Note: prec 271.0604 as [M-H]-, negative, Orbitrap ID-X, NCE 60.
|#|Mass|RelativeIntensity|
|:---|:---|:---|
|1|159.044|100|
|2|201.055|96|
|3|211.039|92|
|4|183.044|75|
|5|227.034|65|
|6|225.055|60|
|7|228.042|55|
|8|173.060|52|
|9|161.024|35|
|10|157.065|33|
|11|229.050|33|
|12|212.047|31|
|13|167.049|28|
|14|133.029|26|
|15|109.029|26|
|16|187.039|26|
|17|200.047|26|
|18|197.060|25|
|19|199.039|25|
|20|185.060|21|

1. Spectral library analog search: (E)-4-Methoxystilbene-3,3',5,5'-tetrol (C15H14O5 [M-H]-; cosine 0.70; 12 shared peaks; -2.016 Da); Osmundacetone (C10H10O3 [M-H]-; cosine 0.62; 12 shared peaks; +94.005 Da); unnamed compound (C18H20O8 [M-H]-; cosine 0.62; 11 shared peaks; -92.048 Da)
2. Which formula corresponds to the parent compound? C15H12O5
3. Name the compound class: Organooxygen compounds
4. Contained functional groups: ketone, phenol, benzene ring
5. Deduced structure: O=C1COc2cc(O)ccc2-c2cc(O)c(O)cc2C1
6. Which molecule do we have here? Protosappanin A
7. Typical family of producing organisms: Fabaceae
